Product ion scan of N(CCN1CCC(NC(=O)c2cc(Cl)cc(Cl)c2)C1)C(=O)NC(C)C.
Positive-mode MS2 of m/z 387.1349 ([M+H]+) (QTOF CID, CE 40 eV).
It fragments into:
328.0612:17[C14H16Cl2N3O2+] 302.0825:7[C13H18Cl2N3O+] 285.0561:39[C13H15Cl2N2O+] 259.0408:7[C11H13Cl2N2O+] 242.0135:6[C11H10Cl2NO+] 172.9561:26[C7H3Cl2O+] 157.0979:10 139.0871:42[C7H11N2O+] 129.1027:100[C6H13N2O+] 99.0555:25[C4H7N2O+] 96.0810:32[C6H10N+] 87.0553:59[C3H7N2O+] 70.0655:3[C4H8N+]
Collision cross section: 191.6
